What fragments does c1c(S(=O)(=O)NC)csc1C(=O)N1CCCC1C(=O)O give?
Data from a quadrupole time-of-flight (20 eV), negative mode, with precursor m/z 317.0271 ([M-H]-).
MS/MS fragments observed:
strong (>30%): 273.0377 317.0282
medium (5-30%): 91.9812 93.9966 180.0478 299.0157
weak (<5%): 64.9702
Ion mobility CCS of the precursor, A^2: 161.3
